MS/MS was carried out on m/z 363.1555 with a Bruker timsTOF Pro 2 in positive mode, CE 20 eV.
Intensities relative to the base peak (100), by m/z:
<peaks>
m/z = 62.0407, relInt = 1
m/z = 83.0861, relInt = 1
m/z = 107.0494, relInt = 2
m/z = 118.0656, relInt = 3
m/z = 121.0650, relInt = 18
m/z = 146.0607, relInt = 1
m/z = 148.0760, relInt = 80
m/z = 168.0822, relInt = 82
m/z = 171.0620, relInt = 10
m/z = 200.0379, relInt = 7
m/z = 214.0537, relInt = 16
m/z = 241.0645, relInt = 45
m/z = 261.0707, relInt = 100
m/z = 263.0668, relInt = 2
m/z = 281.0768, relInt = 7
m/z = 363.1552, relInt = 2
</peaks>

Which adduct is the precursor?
[M+H]+
Molecular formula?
C16H24F2N2O3S
Fragmentation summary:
281.0768 C10H15F2N2O3S+, 261.0707 C10H14FN2O3S+, 241.0645 C10H13N2O3S+, 214.0537 C9H12NO3S+, 171.0620 C9H9F2O+, 168.0822 C9H11FNO+, 148.0760 C9H10NO+, 121.0650 C8H9O+
Neutral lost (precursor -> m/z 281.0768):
C6H10
Which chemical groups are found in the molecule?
sulfonamide, benzene ring
What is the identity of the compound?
N-({2-[2-(difluoromethoxy)phenyl]ethyl}sulfamoyl)-N-methylcyclohexanamine
Structure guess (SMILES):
CN(C1CCCCC1)S(=O)(=O)NCCc1ccccc1OC(F)F
